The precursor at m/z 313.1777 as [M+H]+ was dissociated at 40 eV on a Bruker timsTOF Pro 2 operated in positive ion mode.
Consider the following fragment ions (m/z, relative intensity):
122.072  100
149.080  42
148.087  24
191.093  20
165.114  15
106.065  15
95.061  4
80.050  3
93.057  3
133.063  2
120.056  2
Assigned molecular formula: C16H20N6O. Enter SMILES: O=C(NCCc1cccnc1)N1CCN(c2ncccn2)CC1. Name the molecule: N-[2-(pyridin-3-yl)ethyl]-4-(pyrimidin-2-yl)piperazine-1-carboxamide.
